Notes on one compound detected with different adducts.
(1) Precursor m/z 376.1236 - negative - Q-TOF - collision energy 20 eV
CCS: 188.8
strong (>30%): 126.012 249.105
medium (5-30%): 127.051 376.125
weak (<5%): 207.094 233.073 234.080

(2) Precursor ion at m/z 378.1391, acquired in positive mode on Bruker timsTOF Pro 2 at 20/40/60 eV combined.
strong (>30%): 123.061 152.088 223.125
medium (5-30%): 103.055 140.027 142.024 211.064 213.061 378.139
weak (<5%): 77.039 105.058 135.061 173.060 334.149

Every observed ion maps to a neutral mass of 377.1309 from 376.1236 as [M-H]-, 377.1318 from 378.1391 as [M+H]+.
- From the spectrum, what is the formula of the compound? C19H21ClFN3O2
- Dominant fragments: from the [M+H]+ precursor, 152.088 C9H11FN+; 123.061 C8H8F+; 103.055 C8H7+
- Elucidated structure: CN(CC(=O)NCCc1ccc(F)cc1)CC(=O)Nc1ccc(Cl)cc1
